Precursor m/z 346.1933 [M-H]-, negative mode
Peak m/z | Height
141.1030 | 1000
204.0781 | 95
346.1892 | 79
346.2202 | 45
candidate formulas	C19H26FN3O2 (-0.9 ppm), C10H28F2N7O2P (-1.3 ppm), C11H28ClF2N7O (-1.8 ppm), C17H31FNO3P (-5.7 ppm); 26 CHNOPSFCl formulas within 10 ppm
formula	C19H26FN3O2
precursor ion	C19H25FN3O2-
groups	amide, urea, benzene ring, aryl fluoride
smiles	CC(=O)N1CCCN(C(=O)NC(c2ccc(F)cc2)C2CCC2)CC1
name	4-acetyl-N-[cyclobutyl(4-fluorophenyl)methyl]-1,4-diazepane-1-carboxamide
instrument	Bruker timsTOF Pro 2
collision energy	20 eV
ccs	185.0
